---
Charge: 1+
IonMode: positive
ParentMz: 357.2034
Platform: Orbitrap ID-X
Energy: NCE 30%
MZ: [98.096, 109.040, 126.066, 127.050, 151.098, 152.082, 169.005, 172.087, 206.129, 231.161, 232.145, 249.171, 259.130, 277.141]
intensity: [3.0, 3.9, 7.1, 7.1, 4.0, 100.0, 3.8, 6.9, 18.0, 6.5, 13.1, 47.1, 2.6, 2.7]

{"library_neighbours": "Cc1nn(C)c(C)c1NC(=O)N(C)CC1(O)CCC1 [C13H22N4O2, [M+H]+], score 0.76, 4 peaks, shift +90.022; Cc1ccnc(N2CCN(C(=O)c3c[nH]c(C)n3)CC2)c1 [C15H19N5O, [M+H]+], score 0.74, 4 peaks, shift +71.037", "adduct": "[M+H]+", "neutral_mass": "356.1961", "candidate_formulas": "C18H24N6O2 (+0.1 ppm), C13H25ClN10 (+2.5 ppm), C17H34ClFO2S (+2.6 ppm); 24 CHNOPSFCl formulas within 5 ppm", "formula": "C18H24N6O2", "fragments": "249.171 C13H21N4O+; 232.145 C13H18N3O+; 206.129 C11H16N3O+; 152.082 C7H10N3O+; 126.066 C5H8N3O+", "smiles": "Cc1cn[nH]c1C(=O)N1CCN(C(=O)c2[nH]ncc2C)C2CCCCC21"}
